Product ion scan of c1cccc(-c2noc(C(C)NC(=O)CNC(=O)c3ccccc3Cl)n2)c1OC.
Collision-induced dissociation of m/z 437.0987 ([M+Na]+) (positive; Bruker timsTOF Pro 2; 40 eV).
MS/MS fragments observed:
261.0402 100 C11H11ClN2NaO2+
242.0906 15
217.9981 12 C9H6ClNNaO2+
138.9952 6 C7H4ClO+
171.0563 2
171.0497 2
